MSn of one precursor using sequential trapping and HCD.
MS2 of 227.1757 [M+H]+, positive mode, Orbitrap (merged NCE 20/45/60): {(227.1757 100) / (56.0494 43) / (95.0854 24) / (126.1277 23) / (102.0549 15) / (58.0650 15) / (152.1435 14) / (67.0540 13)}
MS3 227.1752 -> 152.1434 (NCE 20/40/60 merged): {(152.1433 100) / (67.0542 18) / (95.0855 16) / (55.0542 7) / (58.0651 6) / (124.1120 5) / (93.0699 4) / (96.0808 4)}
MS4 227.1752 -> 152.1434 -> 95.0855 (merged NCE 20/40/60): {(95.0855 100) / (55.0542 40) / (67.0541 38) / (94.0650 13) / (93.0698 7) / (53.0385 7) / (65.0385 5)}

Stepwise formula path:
C12H23N2O2+ -(C2H5NO2)-> C10H18N+ -(C3H7N)-> C7H11+
- Which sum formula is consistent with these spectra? C12H22N2O2
- What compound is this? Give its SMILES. CN1CCN(CC(=O)O)C2(CCCCC2)C1
